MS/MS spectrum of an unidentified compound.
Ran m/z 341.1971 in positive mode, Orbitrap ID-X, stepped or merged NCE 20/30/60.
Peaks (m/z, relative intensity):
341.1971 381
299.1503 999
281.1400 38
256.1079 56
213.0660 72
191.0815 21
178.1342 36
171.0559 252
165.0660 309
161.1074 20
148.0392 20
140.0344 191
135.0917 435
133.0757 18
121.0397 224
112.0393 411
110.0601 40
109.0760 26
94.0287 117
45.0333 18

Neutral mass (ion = [M+H]+): 341.1971 - 1.0073 = 340.1898 Da.
Formula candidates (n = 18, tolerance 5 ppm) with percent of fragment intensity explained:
C19H24N4O2 -0.3 ppm, 87%
C10H26FN8O2P -0.6 ppm, 58%
C9H22F2N10O2 +0.9 ppm, 53%
C14H25ClN8 +2.2 ppm, 57%
C16H25FN4O3 -3.7 ppm, 57%
Going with C19H24N4O2 here - most fragments fit it, -0.3 ppm off, RDBE 10.
What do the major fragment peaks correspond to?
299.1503 C16H19N4O2+, loss of propene (C3H6)
281.1400 C16H17N4O+, loss of C3H8O
213.0660 C12H9N2O2+, loss of C7H16N2
178.1342 C10H16N3+, loss of C9H9NO2
171.0559 C10H7N2O+, loss of C9H18N2O
165.0660 C8H9N2O2+, loss of C11H16N2
135.0917 C8H11N2+, loss of C11H14N2O2
121.0397 C6H5N2O+, loss of C13H20N2O
94.0287 C5H4NO+, loss of C14H21N3O
Substructure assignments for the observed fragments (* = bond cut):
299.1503 *Oc1cccc(C(=O)N2CCN(c3cc(C)ccn3)CC2)n1
281.1400 *c1cccc(C(=O)N2CCN(c3cc(C)ccn3)CC2)n1
178.1342 *N1CCN(c2cc(C)ccn2)CC1
94.0287 *Oc1cccc(*)n1
Confirmed: Cc1ccnc(N2CCN(C(=O)c3cccc(OC(C)C)n3)CC2)c1 (C19H24N4O2).
